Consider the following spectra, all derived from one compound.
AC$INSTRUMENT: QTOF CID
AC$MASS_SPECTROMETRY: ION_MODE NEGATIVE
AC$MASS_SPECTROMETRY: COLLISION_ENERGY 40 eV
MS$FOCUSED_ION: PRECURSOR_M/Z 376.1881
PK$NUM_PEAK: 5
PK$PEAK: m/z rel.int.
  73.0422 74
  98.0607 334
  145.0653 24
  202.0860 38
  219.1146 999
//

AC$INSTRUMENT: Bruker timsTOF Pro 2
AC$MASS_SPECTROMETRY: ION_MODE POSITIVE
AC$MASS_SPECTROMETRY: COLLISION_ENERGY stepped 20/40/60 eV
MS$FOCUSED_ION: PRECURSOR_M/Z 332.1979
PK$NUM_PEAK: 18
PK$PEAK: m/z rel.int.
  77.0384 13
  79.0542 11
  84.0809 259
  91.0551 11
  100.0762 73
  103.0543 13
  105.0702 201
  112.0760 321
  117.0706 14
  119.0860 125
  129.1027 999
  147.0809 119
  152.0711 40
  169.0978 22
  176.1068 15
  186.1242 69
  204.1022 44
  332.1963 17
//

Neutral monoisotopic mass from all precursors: 331.1899 from 376.1881 as [M+HCOO]-, 331.1906 from 332.1979 as [M+H]+.
Formula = C18H25N3O3
Fragments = from the [M+H]+ precursor, 129.1027 C6H13N2O+; 119.0860 C9H11+; 112.0760 C6H10NO+; 105.0702 C8H9+; 84.0809 C5H10N+
Smiles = Cc1ccc(CCC(=O)NCC(=O)N2CCCC(C(N)=O)C2)cc1
